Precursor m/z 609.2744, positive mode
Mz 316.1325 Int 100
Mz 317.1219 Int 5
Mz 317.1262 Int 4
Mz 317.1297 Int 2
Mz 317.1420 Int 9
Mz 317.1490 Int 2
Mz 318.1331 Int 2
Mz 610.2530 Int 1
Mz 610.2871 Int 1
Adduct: [2M+Na]+
Formula: C16H20FNO3
Precursor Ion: C32H40F2N2NaO6+
Fragments: 316.1325 C16H20FNNaO3+
Instrument: Bruker timsTOF Pro 2
Collision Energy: 20 eV
Ccs: 243.1
